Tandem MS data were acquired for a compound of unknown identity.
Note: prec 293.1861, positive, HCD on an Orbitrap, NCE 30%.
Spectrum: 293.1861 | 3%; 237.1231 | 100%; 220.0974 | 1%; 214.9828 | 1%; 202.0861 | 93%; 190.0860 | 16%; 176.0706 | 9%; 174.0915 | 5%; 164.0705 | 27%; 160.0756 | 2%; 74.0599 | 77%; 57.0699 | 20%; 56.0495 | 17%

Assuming [M+H]+, subtracting the adduct gives 293.1861 - 1.0073 = 292.1788 Da for the neutral.
A 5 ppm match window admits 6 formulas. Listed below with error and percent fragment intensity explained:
C16H24N2O3 +0.4 ppm, 74%
C11H25ClN6O +3.4 ppm, 58%
C10H25N6O2P +4.0 ppm, 62%
Top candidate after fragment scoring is C16H24N2O3 at +0.4 ppm with RDBE 6.
Which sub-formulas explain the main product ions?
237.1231 C12H17N2O3+, loss of butene (C4H8)
202.0861 C12H12NO2+, loss of C4H13NO
190.0860 C11H12NO2+, loss of C5H13NO
176.0706 C10H10NO2+, loss of C6H15NO
174.0915 C11H12NO+, loss of C5H13NO2
164.0705 C9H10NO2+, loss of C7H15NO
74.0599 C3H8NO+, loss of C13H17NO2
57.0699 C4H9+, loss of C12H16N2O3; butyl cation
56.0495 C3H6N+, loss of C13H19NO3
The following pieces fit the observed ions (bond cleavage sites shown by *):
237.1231 *NCC(O)COc1cccc2c1CCC(=O)N2
202.0861 *CC(*)COc1cccc2c1CCC(=O)N2
190.0860 *C(*)COc1cccc2c1CCC(=O)N2
176.0706 *COc1cccc2c1CCC(=O)N2
What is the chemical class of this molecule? Hydroquinolines
Identity: Carteolol, C16H24N2O3, structure CC(C)(C)NCC(O)COc1cccc2c1CCC(=O)N2.
